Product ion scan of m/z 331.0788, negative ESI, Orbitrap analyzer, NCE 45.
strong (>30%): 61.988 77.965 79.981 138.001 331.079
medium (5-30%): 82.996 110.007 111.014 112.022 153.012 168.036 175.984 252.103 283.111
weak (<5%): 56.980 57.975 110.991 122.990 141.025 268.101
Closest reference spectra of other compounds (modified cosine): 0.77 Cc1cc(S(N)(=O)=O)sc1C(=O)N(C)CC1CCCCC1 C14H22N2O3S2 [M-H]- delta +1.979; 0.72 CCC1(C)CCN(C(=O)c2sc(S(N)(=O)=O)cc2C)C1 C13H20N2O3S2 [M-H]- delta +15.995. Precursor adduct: [M-H]-. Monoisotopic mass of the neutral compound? 332.0864. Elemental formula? C13H20N2O4S2. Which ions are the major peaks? 175.984 C5H6NO2S2-; 122.990 C6H3OS-; 79.981 H2NO2S-; 77.965 NO2S-. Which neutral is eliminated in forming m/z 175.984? C8H13NO2. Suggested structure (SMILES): Cc1cc(S(N)(=O)=O)sc1C(=O)N(C)CC1CCCOC1. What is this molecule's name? N,3-dimethyl-N-[(oxan-3-yl)methyl]-5-sulfamoylthiophene-2-carboxamide.
